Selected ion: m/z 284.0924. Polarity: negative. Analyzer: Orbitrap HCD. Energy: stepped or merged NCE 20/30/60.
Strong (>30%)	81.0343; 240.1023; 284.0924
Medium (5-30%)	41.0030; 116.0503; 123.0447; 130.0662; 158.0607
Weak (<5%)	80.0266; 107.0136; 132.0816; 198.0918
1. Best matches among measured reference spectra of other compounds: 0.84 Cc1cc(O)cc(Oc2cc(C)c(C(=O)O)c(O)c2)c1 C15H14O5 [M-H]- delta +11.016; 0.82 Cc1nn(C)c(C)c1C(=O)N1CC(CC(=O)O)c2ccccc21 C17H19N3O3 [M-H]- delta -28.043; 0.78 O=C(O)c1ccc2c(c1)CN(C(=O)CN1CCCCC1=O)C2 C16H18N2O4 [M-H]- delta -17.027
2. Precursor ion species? [M-H]-
3. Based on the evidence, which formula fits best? C16H15NO4
4. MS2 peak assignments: 240.1023 C15H14NO2-, 123.0447 C7H7O2-, 116.0503 C8H6N-, 81.0343 C5H5O-, 41.0030 C2HO-
5. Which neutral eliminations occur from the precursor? CO2 (carbon dioxide) to 240.1023
6. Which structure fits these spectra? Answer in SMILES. Cc1ccc(C(=O)N2CC(CC(=O)O)c3ccccc32)o1
